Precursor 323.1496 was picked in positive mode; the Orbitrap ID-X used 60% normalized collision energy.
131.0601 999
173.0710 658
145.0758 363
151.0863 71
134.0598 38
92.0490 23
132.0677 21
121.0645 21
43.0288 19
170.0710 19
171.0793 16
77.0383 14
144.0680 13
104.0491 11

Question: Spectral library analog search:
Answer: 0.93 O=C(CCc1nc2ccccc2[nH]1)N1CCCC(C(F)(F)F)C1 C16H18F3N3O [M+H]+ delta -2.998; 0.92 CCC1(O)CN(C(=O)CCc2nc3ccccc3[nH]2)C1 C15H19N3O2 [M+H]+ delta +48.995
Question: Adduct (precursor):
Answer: [M+H]+
Question: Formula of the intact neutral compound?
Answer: C18H18N4O2
Question: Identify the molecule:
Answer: 3-(1H-benzimidazol-2-yl)-N'-(4-methoxybenzylidene)propanohydrazide
Question: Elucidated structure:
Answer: COc1ccc(C=NNC(=O)CCc2nc3ccccc3[nH]2)cc1
